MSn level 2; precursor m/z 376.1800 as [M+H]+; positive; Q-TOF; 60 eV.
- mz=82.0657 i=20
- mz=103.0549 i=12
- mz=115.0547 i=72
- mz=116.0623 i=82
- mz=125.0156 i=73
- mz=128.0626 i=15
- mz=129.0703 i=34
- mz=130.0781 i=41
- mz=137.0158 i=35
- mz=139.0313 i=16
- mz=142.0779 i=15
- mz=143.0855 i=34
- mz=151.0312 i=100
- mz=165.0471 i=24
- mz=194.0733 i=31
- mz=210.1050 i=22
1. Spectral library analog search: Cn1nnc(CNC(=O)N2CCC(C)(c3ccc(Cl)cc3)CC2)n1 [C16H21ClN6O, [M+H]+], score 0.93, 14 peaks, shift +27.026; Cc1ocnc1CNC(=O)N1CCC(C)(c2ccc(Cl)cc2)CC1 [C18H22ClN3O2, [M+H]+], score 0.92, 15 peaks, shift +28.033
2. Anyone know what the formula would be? C20H26ClN3O2
3. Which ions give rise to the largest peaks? 151.0312 C9H8Cl+; 130.0781 C10H10+; 125.0156 C7H6Cl+; 116.0623 C9H8+; 115.0547 C9H7+
4. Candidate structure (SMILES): Cc1noc(C)c1CCNC(=O)N1CCC(C)(c2ccc(Cl)cc2)CC1
5. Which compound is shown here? 4-(4-chlorophenyl)-N-[2-(3,5-dimethyl-1,2-oxazol-4-yl)ethyl]-4-methylpiperidine-1-carboxamide
